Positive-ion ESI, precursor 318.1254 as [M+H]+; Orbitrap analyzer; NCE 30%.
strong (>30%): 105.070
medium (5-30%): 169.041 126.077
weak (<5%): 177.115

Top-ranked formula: C18H20ClNO2
What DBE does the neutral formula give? 9
Structural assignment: Cc1ccc(CNC(=O)C(C)Oc2ccc(Cl)cc2C)cc1
